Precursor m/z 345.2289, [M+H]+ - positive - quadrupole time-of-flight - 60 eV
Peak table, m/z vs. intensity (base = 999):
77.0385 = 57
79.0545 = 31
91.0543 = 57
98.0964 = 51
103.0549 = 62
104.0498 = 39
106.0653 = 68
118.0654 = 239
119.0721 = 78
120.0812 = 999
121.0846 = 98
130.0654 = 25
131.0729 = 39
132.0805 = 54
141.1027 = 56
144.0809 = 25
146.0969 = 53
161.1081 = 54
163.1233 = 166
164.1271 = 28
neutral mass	344.2212
formula	C19H28N4O2
precursor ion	C19H29N4O2+
fragments	163.1233 C10H15N2+, 141.1027 C7H13N2O+, 120.0812 C8H10N+, 118.0654 C8H8N+, 106.0653 C7H8N+, 103.0549 C8H7+, 91.0543 C7H7+, 77.0385 C6H5+
smiles	CC(=O)N1CCC(CNC(=O)N2CCN(c3ccccc3)CC2)CC1
name	N-[(1-acetylpiperidin-4-yl)methyl]-4-phenylpiperazine-1-carboxamide
